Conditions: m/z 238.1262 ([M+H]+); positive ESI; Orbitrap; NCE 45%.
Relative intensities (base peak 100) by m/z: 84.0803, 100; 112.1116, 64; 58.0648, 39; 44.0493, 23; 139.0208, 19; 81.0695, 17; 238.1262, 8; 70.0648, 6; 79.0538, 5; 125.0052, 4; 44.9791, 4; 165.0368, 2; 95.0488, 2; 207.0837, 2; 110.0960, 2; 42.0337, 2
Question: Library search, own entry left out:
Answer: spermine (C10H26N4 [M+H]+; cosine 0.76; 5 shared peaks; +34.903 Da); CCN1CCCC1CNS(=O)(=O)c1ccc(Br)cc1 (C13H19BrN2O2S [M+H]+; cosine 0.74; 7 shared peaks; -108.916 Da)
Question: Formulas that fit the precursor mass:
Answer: C13H19NOS (+0.8 ppm), C10H20FNO2S (-4.0 ppm)
Question: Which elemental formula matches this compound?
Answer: C13H19NOS
Question: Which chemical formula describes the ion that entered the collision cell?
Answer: C13H20NOS+
Question: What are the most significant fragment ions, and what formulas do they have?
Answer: 112.1116 C7H14N+, 84.0803 C5H10N+, 58.0648 C3H8N+
Question: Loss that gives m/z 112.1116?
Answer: C6H6OS
Question: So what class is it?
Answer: Thioethers / Aryl thioethers
Question: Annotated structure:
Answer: C(CC1CCCN1C)Sc1ccc(O)cc1
